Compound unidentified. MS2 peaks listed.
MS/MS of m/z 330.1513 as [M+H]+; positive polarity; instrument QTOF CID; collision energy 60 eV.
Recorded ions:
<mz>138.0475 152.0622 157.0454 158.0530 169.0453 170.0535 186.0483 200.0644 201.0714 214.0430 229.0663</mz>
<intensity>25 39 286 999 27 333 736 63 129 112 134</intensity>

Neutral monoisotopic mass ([M+H]+): 330.1513 - 1.0073 = 329.1440 Da
For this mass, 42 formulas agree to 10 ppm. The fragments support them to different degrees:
C19H20FNO3 +4.0 ppm, 100%
C13H21FN5O2P +7.1 ppm, 81%
C9H24N5O6P -7.3 ppm, 89%
C9H24FN7OS2 -8.4 ppm, 89%
C12H17F2N7O2 +8.6 ppm, 89%
C9H24N5O6P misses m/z 229.0663; C19H20FNO3 gets it as C14H10FO2+.
Fragment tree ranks C19H20FNO3 first (+4.0 ppm, RDBE 10).
Explaining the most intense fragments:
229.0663 C14H10FO2+, loss of C5H11NO
214.0430 C13H7FO2+, loss of C6H14NO
201.0714 C13H10FO+, loss of C6H11NO2
200.0644 C13H9FO+, loss of C6H12NO2
186.0483 C12H7FO+, loss of C7H14NO2
170.0535 C12H7F+, loss of C7H14NO3
158.0530 C11H7F+, loss of C8H14NO3
157.0454 C11H6F+, loss of C8H15NO3
152.0622 C12H8+, loss of C7H13FNO3
Candidate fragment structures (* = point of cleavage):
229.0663 *C(=O)c1ccc(-c2ccc(OC)cc2)cc1F
214.0430 *Oc1ccc(-c2ccc(C(*)=O)c(F)c2)cc1
201.0714 *c1ccc(-c2ccc(OC)cc2)cc1F
200.0644 *c1ccc(-c2ccc(OC)cc2)cc1F
Name: 3-fluoro-N-{[1-(hydroxymethyl)cyclopropyl]methyl}-4'-methoxy-[1,1'-biphenyl]-4-carboxamide; Formula: C19H20FNO3; SMILES: COc1ccc(-c2ccc(C(=O)NCC3(CO)CC3)c(F)c2)cc1
